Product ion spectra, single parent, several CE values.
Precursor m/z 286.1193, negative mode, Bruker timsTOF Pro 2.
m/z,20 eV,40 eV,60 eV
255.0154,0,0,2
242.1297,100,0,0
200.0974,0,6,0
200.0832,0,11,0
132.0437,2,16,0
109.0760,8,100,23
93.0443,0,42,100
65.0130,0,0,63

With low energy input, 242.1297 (C14H16N3O-) is the prominent product ion; with high energy input, 93.0443 (C5H5N2-) is.
{"adduct": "[M-H]-", "formula": "C15H17N3O3", "smiles": "CC(C)n1ccc(C(=O)Nc2ccccc2CC(=O)O)n1"}
